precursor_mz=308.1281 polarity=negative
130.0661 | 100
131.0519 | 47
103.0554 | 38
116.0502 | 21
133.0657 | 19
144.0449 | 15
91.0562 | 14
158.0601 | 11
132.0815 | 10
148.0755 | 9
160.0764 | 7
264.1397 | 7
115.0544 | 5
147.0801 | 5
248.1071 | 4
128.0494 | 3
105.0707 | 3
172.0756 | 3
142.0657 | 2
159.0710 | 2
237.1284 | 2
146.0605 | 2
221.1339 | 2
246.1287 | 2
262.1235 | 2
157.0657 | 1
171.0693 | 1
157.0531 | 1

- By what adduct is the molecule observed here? [M-H]-
- Which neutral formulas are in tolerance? C14H28ClNS2 (+0.7 ppm), C13H24ClNO5 (+3.5 ppm), C19H19NO3 (-3.6 ppm); 33 CHNOPSFCl formulas within 10 ppm
- Chemical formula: C19H19NO3
- Main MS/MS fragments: 131.0519 C9H7O-; 130.0661 C9H8N-; 103.0554 C8H7-
- Connectivity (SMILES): CC1c2ccccc2CN1C(=O)CCc1ccc(C(=O)O)cc1
- Which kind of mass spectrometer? Bruker timsTOF Pro 2
- Collision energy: 40 eV
- CCS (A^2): 175.7
